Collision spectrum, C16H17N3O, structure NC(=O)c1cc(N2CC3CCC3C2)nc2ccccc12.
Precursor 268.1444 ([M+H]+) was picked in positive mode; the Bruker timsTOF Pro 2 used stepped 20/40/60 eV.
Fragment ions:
101.039  3.8
128.050  24.6 (C9H6N+)
167.062  7.3 (C11H7N2+)
169.077  4.3 (C11H9N2+)
171.056  6.2 (C10H7N2O+)
181.077  4.5 (C12H9N2+)
188.083  6.7 (C10H10N3O+)
200.083  15.7 (C11H10N3O+)
212.083  24.4 (C12H10N3O+)
226.098  6.0 (C13H12N3O+)
240.114  10.7 (C14H14N3O+)
268.145  100.0 (C16H18N3O+)
CCS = 164.9
